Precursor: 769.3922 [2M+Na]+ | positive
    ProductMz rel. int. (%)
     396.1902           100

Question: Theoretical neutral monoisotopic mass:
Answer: 373.2002
Question: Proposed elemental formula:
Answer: C20H27N3O4
Question: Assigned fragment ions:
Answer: 396.1902 C20H27N3NaO4+
Question: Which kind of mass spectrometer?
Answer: Bruker timsTOF Pro 2
Question: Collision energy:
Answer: stepped 20/40/60 eV
Question: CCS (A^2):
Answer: 270.4
